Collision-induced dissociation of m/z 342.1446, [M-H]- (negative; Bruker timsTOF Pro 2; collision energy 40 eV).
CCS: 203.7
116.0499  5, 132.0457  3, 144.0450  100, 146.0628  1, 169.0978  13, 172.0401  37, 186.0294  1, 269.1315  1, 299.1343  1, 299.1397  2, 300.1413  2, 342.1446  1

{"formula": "C18H21N3O4", "smiles": "NC(=O)C12CCOCC1CN(C(=O)CN1C(=O)Cc3ccccc31)C2"}
